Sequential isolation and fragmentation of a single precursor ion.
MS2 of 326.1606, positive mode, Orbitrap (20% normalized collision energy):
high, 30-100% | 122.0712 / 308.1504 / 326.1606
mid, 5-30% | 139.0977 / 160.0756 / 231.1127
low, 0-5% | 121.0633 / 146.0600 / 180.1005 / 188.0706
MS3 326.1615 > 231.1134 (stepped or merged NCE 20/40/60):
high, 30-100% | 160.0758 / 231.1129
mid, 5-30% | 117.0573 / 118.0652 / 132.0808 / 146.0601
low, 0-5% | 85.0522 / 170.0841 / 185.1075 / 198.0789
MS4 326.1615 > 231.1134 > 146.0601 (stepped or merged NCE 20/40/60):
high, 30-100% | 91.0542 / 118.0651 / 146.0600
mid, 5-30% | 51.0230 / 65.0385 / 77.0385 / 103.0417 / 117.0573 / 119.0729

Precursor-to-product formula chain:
C17H20N5O2+ -(C4H5N3)-> C13H15N2O2+ -(C4H7NO)-> C9H8NO+
What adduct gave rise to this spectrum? [M+H]+
Based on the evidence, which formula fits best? C17H19N5O2
Best-matching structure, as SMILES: Cn1ccc2c(OCC(=O)NCCNc3ncccn3)cccc21
